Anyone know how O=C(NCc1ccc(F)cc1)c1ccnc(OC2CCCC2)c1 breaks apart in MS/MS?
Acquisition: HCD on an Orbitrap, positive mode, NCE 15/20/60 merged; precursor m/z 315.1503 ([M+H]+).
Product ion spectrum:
    315.149:0.02 C18H20FN2O2+
    247.088:1.00 C13H12FN2O2+
    151.050:0.06 C7H7N2O2+
    124.055:0.05 C7H7FN+
    124.039:0.02 C6H6NO2+
    122.023:0.04 C6H4NO2+
    109.044:0.34 C7H6F+
    96.044:0.21 C5H6NO+
    95.036:0.02 C5H5NO+
